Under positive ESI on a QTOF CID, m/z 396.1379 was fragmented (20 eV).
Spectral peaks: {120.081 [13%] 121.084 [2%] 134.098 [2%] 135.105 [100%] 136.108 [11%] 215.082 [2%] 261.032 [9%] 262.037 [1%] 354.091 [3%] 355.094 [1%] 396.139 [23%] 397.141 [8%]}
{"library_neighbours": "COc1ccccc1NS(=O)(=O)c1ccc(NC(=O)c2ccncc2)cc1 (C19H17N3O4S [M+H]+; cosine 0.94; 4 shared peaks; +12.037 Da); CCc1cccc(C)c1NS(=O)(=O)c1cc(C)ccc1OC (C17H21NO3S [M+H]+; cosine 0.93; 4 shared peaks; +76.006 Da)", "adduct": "[M+H]+", "formula": "C21H21N3O3S", "smiles": "CC(C)c1ccc(NS(=O)(=O)c2ccc(NC(=O)c3ccncc3)cc2)cc1"}
